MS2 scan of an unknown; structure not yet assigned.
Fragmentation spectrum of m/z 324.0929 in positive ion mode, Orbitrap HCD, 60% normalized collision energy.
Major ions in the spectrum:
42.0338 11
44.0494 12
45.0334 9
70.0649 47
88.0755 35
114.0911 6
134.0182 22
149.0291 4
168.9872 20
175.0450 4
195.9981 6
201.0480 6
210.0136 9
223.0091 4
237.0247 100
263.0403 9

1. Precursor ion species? [M+H]+
2. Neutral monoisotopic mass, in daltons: 323.0859
3. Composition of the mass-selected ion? C15H19ClN3OS+
4. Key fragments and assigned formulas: 237.0247 C11H10ClN2S+; 88.0755 C4H10NO+; 70.0649 C4H8N+
5. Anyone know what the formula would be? C15H18ClN3OS
6. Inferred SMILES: c1cc(-c2csc(N3CCN(CCO)CC3)n2)ccc1Cl
